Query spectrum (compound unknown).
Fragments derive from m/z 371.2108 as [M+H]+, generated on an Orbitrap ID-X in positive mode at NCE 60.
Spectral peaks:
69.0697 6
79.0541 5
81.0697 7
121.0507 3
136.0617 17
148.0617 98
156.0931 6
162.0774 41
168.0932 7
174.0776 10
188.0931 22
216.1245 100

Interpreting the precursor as [M+H]+ gives M = 371.2108 - 1.0073, i.e. 370.2035 Da.
Exam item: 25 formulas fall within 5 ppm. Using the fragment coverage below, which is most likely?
C20H26F4N2 +0.8 ppm, 51%
C18H23FN8 +1.5 ppm, 100%
C15H24F2N8O -1.6 ppm, 100%
C17H27F5N2O -2.2 ppm, 47%
C17H28ClFN6 -3.5 ppm, 59%
Equal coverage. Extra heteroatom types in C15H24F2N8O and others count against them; C18H23FN8 stands (+1.5 ppm, RDBE 11).
Formulas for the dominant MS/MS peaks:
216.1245 C11H14N5+, loss of C7H10FN3
188.0931 C9H10N5+, loss of C9H14FN3
162.0774 C7H8N5+, loss of C11H16FN3
148.0617 C6H6N5+, loss of C12H18FN3
136.0617 C5H6N5+, loss of C13H18FN3; protonated adenine
Give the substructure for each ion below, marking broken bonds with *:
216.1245 *CC1CCN(c2ncnc3nc[nH]c23)CC1
188.0931 *CCN(CC*)c1ncnc2nc[nH]c12
136.0617 *N(*)c1ncnc2nc[nH]c12
We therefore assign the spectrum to CCc1ncnc(N(C)CC2CCN(c3ncnc4nc[nH]c34)CC2)c1F, a compound of formula C18H23FN8.
